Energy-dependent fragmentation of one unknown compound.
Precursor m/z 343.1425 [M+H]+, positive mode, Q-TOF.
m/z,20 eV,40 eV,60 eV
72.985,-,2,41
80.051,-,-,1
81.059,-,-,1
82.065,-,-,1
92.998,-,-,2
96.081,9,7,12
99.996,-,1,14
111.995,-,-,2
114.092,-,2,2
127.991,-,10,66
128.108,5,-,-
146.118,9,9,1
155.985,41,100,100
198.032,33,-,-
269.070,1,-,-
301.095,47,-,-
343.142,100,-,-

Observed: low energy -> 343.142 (C16H24ClN2O4+) base peak; high energy -> 155.985 (C6H3ClNO2+) base peak.
FORMULA: C16H23ClN2O4
SMILES: C(O)C1(COC)CCN(C(=O)c2cnc(OC(C)C)c(Cl)c2)C1
